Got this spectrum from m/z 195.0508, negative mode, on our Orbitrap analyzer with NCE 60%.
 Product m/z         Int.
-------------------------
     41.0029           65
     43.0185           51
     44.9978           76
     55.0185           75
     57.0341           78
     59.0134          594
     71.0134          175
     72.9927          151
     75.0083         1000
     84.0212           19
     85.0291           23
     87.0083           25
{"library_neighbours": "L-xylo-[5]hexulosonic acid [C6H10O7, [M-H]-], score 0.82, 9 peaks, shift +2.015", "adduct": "[M-H]-", "candidate_formulas": "C7H11ClF2N2 (+1.0 ppm), C6H12O7 (-1.2 ppm), C5H7F3N4O (+4.5 ppm)", "formula": "C6H12O7", "smiles": "O=C(O)C(O)C(O)C(O)C(O)CO", "name": "gluconic acid", "reported_from": "Escherichia coli, Arabidopsis thaliana, Vicia faba, among others"}
